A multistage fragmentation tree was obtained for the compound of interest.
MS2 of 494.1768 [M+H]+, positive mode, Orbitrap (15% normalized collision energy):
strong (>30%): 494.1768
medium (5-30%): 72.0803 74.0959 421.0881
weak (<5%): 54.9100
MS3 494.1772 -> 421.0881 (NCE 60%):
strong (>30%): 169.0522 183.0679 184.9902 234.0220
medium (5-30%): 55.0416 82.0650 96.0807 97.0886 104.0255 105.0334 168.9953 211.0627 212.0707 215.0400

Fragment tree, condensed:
C23H32N3O5S2+ -(C4H11N)-> C19H21N2O5S2+
- Molecular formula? C23H31N3O5S2
- Please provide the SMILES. CCN(CC)S(=O)(=O)c1ccc(NC(=O)c2cccc(S(=O)(=O)N3CCC(C)CC3)c2)cc1
